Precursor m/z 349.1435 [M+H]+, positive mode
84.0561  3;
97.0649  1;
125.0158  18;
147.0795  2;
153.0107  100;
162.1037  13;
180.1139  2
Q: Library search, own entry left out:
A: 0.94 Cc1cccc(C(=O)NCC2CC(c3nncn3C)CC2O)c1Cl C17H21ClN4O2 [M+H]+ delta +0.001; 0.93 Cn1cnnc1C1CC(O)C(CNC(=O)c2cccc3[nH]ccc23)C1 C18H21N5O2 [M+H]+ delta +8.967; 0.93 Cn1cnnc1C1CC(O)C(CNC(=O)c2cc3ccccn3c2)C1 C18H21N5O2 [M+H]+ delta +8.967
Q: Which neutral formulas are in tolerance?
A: C9H19F3N6O5 (-1.9 ppm), C17H21ClN4O2 (+2.6 ppm), C14H25ClN4O2S (-7.0 ppm), C12H19ClF2N8 (-7.8 ppm); 82 CHNOPSFCl formulas within 10 ppm
Q: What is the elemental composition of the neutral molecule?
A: C17H21ClN4O2
Q: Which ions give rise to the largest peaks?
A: 153.0107 C8H6ClO+, 125.0158 C7H6Cl+
Q: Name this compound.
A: 4-chloro-N-{[(1R,2R,4S)-2-hydroxy-4-(4-methyl-4H-1,2,4-triazol-3-yl)cyclopentyl]methyl}-2-methylbenzamide
Q: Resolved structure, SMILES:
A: Cc1cc(Cl)ccc1C(=O)NCC1CC(c2nncn2C)CC1O
Q: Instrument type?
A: Bruker timsTOF Pro 2
Q: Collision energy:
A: 40 eV
Q: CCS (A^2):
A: 184.6
